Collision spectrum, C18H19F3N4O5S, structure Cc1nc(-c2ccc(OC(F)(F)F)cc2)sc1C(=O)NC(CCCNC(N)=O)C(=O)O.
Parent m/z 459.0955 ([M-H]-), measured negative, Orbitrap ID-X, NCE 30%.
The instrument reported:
strong (>30%): 70.995 258.019
medium (5-30%): 41.998 139.050 157.061 329.093 372.098 416.088
weak (<5%): 302.007
